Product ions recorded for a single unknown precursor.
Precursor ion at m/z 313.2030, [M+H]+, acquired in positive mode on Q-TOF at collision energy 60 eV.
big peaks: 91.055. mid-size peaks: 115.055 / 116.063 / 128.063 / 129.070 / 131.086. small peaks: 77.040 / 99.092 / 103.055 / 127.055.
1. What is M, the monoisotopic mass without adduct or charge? 312.1950
2. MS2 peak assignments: 131.086 C10H11+; 129.070 C10H9+; 128.063 C10H8+; 116.063 C9H8+; 115.055 C9H7+; 103.055 C8H7+; 91.055 C7H7+
3. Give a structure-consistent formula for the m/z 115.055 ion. C9H7+
4. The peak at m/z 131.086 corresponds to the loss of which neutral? C8H14N4O
5. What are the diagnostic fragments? 91.055 = benzyl/tropylium
6. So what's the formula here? C18H24N4O
7. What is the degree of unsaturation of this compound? 9
8. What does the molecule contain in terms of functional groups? tertiary amine, benzene ring, piperazine
9. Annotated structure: Cc1noc(C2CN(CC3CC3c3ccccc3)CCN2C)n1
